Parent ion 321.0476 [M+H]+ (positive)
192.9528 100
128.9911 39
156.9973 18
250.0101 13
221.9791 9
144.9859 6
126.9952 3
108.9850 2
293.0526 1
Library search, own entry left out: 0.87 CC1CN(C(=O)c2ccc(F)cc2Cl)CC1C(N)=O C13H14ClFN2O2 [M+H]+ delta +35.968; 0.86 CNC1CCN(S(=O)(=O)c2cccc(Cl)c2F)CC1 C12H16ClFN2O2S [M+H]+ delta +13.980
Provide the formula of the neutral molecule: C12H14ClFN2O3S
Ion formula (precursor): C12H15ClFN2O3S+
From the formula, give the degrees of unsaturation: 6
Contained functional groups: lactam; sulfonamide; benzene ring; aryl fluoride; aryl chloride
Q: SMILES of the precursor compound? c1c(Cl)ccc(F)c1S(=O)(=O)N1CCCNC(=O)C1C
Which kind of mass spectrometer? Bruker timsTOF Pro 2
Energy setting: 40 eV
Collision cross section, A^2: 166.2
